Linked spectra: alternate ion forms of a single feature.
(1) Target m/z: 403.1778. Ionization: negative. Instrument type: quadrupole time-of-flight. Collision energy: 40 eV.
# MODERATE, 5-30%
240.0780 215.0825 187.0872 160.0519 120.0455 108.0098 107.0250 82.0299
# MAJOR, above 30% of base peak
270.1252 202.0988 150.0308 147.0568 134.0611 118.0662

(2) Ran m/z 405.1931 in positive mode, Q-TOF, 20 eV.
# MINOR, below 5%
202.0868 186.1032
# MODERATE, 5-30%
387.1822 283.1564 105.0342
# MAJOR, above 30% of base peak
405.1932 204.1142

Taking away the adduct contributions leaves 404.1851 from 403.1778 as [M-H]-, 404.1858 from 405.1931 as [M+H]+.
Q: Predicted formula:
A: C23H24N4O3
Q: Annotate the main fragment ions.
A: from the [M+H]+ precursor, 387.1822 C23H23N4O2+; 283.1564 C16H19N4O+; 204.1142 C11H14N3O+; 105.0342 C7H5O+
Q: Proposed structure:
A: C(=O)(NCC(C)c1noc(C2CCN(Cc3ccccc3)C2=O)n1)c1ccccc1
